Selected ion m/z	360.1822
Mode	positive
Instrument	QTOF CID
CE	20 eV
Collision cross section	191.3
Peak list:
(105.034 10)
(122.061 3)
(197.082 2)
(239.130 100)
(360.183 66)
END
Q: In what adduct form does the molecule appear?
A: [M+H]+
Q: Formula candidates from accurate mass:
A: C21H21N5O (+0.9 ppm), C14H31Cl2N3O3 (+1.9 ppm), C15H31F2NO2S2 (-4.2 ppm); 51 CHNOPSFCl formulas within 10 ppm
Q: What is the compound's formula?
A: C21H21N5O
Q: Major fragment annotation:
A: 239.130 C14H15N4+; 105.034 C7H5O+
Q: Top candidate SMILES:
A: c1(C(CC(C)C)NC(=O)c2ccccc2)nc2c3ccccc3ncn2n1
